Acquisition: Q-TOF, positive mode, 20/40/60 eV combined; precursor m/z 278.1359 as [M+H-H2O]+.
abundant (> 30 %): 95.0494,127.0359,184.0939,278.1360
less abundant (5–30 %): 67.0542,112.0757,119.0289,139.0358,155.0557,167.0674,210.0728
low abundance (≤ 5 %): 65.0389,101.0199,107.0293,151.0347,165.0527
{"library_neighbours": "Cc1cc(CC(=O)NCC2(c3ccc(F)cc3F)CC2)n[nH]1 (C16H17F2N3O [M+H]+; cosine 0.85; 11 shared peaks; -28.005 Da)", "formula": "C16H19F2NO2", "smiles": "O=C(NCC1(c2ccc(F)cc2F)CC1)C1(O)CCCC1", "name": "N-{[1-(2,4-difluorophenyl)cyclopropyl]methyl}-1-hydroxycyclopentane-1-carboxamide"}
